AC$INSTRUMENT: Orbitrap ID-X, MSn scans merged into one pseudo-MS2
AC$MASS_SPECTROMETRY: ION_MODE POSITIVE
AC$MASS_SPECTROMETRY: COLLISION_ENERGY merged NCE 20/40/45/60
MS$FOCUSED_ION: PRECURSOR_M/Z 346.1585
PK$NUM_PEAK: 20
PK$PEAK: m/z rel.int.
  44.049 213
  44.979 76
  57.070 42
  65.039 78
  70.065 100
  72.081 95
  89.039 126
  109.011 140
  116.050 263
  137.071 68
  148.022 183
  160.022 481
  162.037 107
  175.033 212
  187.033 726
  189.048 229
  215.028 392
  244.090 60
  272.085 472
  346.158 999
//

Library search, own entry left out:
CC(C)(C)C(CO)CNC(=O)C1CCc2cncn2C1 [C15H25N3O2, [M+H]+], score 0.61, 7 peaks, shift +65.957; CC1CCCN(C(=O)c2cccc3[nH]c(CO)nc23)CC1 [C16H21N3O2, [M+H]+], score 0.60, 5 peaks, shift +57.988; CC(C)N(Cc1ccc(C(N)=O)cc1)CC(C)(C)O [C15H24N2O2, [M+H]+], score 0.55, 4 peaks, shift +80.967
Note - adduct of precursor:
[M+H]+
Determine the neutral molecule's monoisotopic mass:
345.1511
Formulas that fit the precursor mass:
C18H23N3O2S (+0.4 ppm), C16H25FNO4P (+2.0 ppm), C15H27ClF3NS (+2.1 ppm), C10H27N5O4S2 (+2.3 ppm), C12H26Cl2FN5O (+4.0 ppm); 31 CHNOPSFCl formulas within 5 ppm
MolecularFormula:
C18H23N3O2S
Determine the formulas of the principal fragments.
272.085 C14H14N3OS+; 215.028 C11H7N2OS+; 189.048 C10H9N2S+; 187.033 C10H7N2S+; 175.033 C9H7N2S+; 160.022 C9H6NS+; 70.065 C4H8N+; 44.049 C2H6N+
Which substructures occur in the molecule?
ketone, benzene ring, thiazole
Identify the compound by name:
(Chimeric precursor selection)
Top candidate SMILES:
CCCCOCCCN1CC(=O)C(c2nc3ccccc3s2)=C1N
